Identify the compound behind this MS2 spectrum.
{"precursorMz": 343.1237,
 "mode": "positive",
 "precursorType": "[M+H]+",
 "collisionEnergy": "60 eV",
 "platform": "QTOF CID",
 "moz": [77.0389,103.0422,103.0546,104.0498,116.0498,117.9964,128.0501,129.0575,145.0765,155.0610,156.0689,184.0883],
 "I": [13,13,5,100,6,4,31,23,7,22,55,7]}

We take [M+H]+, so the intact neutral weighs 343.1237 - 1.0073 = 342.1164 Da.
Accurate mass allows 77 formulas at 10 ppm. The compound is C17H18N4O2S (+4.0 ppm, 11 rings plus double bonds).
With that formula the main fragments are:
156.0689 C10H8N2+, loss of C7H11N2O2S
155.0610 C10H7N2+, loss of C7H12N2O2S
104.0498 C7H6N+, loss of C10H13N3O2S
77.0389 C6H5+, loss of C11H14N4O2S; phenyl
Cleaved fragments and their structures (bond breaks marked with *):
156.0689 *c1cnc(-c2ccccc2)nc1
155.0610 *c1cnc(-c2ccccc2)nc1
77.0389 *c1ccccc1
Top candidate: N-(1-cyano-1-cyclopropylethyl)-N-methyl-2-phenylpyrimidine-5-sulfonamide, C17H18N4O2S, SMILES CN(C(C)(C#N)C1CC1)S(=O)(=O)c1cnc(-c2ccccc2)nc1
Why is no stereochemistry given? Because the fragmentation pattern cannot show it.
